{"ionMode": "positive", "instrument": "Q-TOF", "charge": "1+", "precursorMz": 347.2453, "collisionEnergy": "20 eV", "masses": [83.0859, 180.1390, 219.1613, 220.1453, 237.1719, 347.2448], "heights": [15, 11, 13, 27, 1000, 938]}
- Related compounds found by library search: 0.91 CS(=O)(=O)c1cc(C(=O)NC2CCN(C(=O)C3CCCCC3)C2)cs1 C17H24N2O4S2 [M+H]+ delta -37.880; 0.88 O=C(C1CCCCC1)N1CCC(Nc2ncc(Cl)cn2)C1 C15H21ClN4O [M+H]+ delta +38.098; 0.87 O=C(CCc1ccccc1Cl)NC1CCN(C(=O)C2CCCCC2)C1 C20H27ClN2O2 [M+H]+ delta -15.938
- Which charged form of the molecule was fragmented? [M+H]+
- Which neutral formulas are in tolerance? C19H30N4O2 (+3.3 ppm), C9H28F2N10O2 (+4.5 ppm), C14H31ClN8 (+5.8 ppm), C16H34N4O2S (-6.4 ppm), C12H27FN10O (+7.8 ppm); 15 CHNOPSFCl formulas within 10 ppm
- Which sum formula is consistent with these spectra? C19H30N4O2
- Note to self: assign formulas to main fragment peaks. 237.1719 C12H21N4O+
- Output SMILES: CC(C)Cc1cc(C(=O)NC2CCN(C(=O)C3CCCCC3)C2)[nH]n1
